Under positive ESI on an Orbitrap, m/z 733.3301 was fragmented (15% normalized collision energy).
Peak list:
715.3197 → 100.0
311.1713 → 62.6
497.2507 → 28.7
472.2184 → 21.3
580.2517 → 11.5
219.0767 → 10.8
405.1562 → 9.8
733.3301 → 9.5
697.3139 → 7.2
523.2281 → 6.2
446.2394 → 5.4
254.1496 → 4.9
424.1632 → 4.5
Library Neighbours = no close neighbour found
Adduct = [M+H]+
Formula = C36H44N8O9
Np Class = Amino acids and Peptides / Oligopeptides / Cyclic peptides
Smiles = CC(C)C1NC(=O)CNC(=O)C2CCCN2C(=O)C(Cc2c[nH]c3ccccc23)NC(=O)CNC(=O)C(C(O)c2ccc(O)cc2)NC(=O)CNC1=O
Main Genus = Aspergillus
